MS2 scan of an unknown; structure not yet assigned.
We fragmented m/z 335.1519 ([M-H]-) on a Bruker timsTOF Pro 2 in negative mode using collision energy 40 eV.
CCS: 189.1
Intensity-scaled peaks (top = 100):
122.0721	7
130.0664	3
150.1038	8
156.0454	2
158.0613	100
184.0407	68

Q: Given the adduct [M-H]-, what is the neutral mass? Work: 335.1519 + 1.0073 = 336.1592 Da.
There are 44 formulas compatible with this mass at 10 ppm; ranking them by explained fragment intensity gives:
C12H20N10S -0.4 ppm, 100%
C19H20N4O2 +1.6 ppm, 100%
C14H21ClN8 +4.2 ppm, 100%
No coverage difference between C19H20N4O2 and C12H20N10S was observed; formula = C19H20N4O2 (+1.6 ppm, RDBE 12).
Fragment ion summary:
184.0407 C11H6NO2-, loss of C8H13N3
158.0613 C10H8NO-, loss of C9H11N3O
150.1038 C8H12N3-, loss of C11H7NO2
122.0721 C6H8N3-, loss of C13H11NO2
Annotation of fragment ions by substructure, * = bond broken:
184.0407 *C(=O)Cc1cc2ccccc2[nH]c1=O
158.0613 *Cc1cc2ccccc2[nH]c1=O
150.1038 *Nc1cc(C2CCC2)nn1C
In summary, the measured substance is Cn1nc(C2CCC2)cc1NC(=O)Cc1cc2ccccc2[nH]c1=O, of composition C19H20N4O2.
